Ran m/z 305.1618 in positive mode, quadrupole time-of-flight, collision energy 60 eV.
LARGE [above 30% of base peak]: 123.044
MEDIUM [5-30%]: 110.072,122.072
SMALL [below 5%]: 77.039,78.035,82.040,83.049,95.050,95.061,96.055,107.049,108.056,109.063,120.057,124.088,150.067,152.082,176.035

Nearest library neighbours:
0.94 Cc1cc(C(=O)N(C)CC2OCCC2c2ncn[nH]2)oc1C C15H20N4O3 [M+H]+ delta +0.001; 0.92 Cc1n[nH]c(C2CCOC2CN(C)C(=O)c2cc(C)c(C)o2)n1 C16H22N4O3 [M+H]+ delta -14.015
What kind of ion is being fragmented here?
[M+H]+
What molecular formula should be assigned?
C15H20N4O3
Functional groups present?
amide; furan
Report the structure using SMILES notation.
Cc1cc(C)c(C(=O)N(C)CC2OCCC2c2ncn[nH]2)o1
